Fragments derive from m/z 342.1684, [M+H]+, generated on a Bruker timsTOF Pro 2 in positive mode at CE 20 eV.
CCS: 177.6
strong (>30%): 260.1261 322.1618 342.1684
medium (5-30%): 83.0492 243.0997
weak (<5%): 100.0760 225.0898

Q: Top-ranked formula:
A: C18H22F3NO2
Q: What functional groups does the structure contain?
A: amide, benzene ring, trifluoromethyl
Q: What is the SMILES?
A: O=C(NCC1(c2cccc(C(F)(F)F)c2)CCOCC1)C1CCC1
